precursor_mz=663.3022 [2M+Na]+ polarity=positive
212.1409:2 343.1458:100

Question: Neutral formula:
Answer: C17H24N2O2S
Question: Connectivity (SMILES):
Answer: Cc1cccc(C2CCCCCN2C(=O)CSCC(N)=O)c1
Question: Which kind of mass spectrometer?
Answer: Bruker timsTOF Pro 2
Question: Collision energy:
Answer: 60 eV
Question: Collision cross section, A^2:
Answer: 253.6
